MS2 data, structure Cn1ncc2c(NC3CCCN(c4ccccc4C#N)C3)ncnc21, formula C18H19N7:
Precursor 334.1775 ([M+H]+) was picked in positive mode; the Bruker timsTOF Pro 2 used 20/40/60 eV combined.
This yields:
medium	129.0452 [C8H5N2+],131.0612 [C8H7N2+],157.0773 [C10H9N2+],168.0809 [C12H10N+],174.0780 [C8H8N5+],216.1249 [C11H14N5+]
strong	185.1080 [C12H13N2+],334.1785 [C18H20N7+]
